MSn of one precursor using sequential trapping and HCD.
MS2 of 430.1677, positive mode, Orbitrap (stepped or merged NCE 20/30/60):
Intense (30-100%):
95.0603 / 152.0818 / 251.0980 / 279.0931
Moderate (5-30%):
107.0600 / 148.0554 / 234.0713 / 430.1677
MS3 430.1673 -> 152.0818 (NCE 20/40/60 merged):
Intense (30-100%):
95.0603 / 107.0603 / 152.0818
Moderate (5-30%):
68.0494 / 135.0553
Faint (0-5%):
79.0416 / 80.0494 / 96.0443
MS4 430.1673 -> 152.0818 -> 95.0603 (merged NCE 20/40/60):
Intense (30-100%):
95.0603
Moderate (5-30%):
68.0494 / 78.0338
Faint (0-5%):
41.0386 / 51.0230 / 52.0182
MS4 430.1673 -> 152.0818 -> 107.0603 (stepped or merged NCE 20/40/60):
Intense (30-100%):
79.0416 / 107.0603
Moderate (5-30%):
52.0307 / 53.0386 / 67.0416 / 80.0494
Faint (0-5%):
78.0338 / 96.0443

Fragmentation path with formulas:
C24H21FN5O2+ -(C17H11FN2O)-> C7H10N3O+ -(C2H3NO)-> C5H7N2+
C24H21FN5O2+ -(C17H11FN2O)-> C7H10N3O+ -(CH3NO)-> C6H7N2+
adduct	[M+H]+
formula	C24H20FN5O2
smiles	O=C(Cc1cn(-c2ccccc2)nc1-c1ccc(F)cc1)NCC(=O)Nc1cccnc1
